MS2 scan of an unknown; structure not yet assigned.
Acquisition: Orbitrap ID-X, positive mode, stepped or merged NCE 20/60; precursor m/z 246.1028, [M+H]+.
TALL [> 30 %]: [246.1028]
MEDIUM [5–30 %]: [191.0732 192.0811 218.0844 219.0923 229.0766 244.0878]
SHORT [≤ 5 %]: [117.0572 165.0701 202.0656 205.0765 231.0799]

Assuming [M+H]+, subtracting the adduct gives 246.1028 - 1.0073 = 245.0955 Da for the neutral.
The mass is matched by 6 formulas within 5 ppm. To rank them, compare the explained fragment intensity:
C16H11N3 +0.9 ppm, 100%
C6H9F2N9 +2.6 ppm, 100%
C8H15N5O2S +3.6 ppm, 100%
C8H12F5N3 +1.6 ppm, 94%
C13H12FN3O -3.7 ppm, 13%
Tied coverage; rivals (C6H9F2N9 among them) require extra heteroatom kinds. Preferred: C16H11N3, +0.9 ppm, RDBE 13.
The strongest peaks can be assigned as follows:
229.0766 C16H9N2+, loss of ammonia (H3N)
219.0923 C15H11N2+, loss of hydrogen cyanide (CHN)
218.0844 C15H10N2+, loss of CH2N
We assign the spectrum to Paprotrain, formula C16H11N3, SMILES N#CC(=Cc1cccnc1)c1c[nH]c2ccccc12.
Likely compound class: Organoheterocyclic compounds > Indoles and derivatives > Indoles
